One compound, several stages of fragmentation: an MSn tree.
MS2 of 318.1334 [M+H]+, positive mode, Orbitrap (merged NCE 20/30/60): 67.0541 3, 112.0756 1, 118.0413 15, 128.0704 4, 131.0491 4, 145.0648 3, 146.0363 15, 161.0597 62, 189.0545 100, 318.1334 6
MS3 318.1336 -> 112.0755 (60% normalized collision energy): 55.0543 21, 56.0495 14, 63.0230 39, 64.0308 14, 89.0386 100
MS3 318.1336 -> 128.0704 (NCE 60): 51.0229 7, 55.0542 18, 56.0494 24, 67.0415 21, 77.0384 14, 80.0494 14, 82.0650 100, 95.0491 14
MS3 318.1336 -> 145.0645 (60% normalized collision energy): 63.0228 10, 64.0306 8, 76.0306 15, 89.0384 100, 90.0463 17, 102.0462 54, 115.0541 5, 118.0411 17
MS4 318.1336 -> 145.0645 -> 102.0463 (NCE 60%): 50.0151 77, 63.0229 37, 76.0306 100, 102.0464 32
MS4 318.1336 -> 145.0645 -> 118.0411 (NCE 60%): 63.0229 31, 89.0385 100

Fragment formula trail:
C17H20NO5+ -(C11H10O4)-> C6H10NO+
C17H20NO5+ -(C11H10O3)-> C6H10NO2+
C17H20NO5+ -(C7H11NO4)-> C10H9O+ -(C2H3O)-> C8H6+
C17H20NO5+ -(C7H11NO4)-> C10H9O+ -(C2H3)-> C8H6O+
FORMULA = C17H19NO5
NAME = 1-(6-methoxy-2H-chromene-3-carbonyl)piperidine-4-carboxylic acid
SMILES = COc1ccc2c(c1)C=C(C(=O)N1CCC(C(=O)O)CC1)CO2
